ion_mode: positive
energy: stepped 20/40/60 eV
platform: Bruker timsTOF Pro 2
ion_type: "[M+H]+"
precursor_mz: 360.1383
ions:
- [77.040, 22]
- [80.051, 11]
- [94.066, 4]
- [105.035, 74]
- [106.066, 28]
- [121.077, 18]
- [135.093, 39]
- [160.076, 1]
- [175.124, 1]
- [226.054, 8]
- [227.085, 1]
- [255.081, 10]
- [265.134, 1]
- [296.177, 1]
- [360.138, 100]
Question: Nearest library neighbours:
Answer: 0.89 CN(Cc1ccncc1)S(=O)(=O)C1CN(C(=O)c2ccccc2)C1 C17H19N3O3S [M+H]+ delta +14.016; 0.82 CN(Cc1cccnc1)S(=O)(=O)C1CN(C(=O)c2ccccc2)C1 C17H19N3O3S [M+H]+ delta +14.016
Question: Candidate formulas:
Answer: C9H23FN7O3PS (+1.5 ppm), C12H20F3N3O6 (+1.7 ppm), C18H21N3O3S (+1.8 ppm), C12H24Cl2FN5O2 (+5.3 ppm); 80 CHNOPSFCl formulas within 10 ppm
Question: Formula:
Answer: C18H21N3O3S
Question: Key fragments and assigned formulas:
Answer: 135.093 C8H11N2+; 121.077 C7H9N2+; 106.066 C7H8N+; 105.035 C7H5O+; 77.040 C6H5+
Question: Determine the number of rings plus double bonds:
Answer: 10
Question: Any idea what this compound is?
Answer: 1-benzoyl-N-methyl-N-[1-(pyridin-4-yl)ethyl]azetidine-3-sulfonamide
Question: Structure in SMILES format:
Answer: C(=O)(c1ccccc1)N1CC(S(=O)(=O)N(C)C(C)c2ccncc2)C1
